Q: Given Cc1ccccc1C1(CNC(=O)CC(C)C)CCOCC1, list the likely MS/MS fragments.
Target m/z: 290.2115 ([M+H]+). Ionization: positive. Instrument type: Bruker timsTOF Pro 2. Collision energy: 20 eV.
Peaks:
- Large [over 30%]: 102.092 [C5H12NO+]; 143.086 [C11H11+]; 171.117 [C13H15+]; 206.154 [C13H20NO+]; 290.212 [C18H28NO2+]
- Medium [5 to 30%]: 85.065 [C5H9O+]; 96.081 [C6H10N+]; 97.065 [C6H9O+]; 105.070 [C8H9+]; 114.092 [C6H12NO+]; 145.102 [C11H13+]; 159.117 [C12H15+]; 168.139 [C10H18NO+]; 189.128 [C13H17O+]; 198.149 [C11H20NO2+]
- Small [up to 5%]: 84.081 [C5H10N+]
CCS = 170.6
